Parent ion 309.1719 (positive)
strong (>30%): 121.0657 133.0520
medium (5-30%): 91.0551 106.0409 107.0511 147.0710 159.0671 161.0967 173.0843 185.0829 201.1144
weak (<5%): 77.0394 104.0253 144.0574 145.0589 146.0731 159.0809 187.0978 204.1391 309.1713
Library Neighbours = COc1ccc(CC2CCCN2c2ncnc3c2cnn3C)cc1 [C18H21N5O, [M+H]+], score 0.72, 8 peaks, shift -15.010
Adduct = [M+H]+
Candidate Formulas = C15H21FN4O2 (-0.7 ppm), C18H20N4O (+3.0 ppm), C16H30Cl2O (-8.9 ppm); 23 CHNOPSFCl formulas within 10 ppm
Formula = C18H20N4O
Fragments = 133.0520 C6H5N4+, 121.0657 C8H9O+, 106.0409 C5H4N3+
Smiles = c1(C#N)cnc(N2CCC(Cc3ccc(OC)cc3)CC2)cn1
Instrument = Bruker timsTOF Pro 2
Collision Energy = 40 eV
Ccs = 174.1
